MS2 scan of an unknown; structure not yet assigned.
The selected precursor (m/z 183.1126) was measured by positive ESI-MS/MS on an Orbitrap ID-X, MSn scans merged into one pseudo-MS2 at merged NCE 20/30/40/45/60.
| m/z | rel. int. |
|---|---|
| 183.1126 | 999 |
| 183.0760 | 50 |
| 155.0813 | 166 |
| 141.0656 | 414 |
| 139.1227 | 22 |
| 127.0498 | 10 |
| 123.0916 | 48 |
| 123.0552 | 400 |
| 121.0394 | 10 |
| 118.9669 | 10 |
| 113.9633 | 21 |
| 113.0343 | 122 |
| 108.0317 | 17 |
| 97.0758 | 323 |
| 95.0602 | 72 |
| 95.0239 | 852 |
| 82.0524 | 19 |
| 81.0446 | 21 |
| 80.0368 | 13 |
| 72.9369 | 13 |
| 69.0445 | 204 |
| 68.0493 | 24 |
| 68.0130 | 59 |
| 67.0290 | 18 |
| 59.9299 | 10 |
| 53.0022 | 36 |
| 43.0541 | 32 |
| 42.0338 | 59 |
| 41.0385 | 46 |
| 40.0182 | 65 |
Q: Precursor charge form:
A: [M+H]+
Q: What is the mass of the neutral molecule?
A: 182.1055
Q: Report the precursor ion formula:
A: C9H15N2O2+
Q: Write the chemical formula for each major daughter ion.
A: 141.0656 C6H9N2O2+, 123.0552 C6H7N2O+, 95.0239 C4H3N2O+
Q: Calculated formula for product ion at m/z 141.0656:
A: C6H9N2O2+
Q: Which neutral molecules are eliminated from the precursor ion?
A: C3H6 (propene) to 141.0656
Q: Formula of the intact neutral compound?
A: C9H14N2O2
Q: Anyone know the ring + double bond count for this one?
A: 4
Q: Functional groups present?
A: carboxylic acid; pyrazole
Q: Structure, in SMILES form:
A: CCn1cc(C(=O)O)c(C(C)C)n1
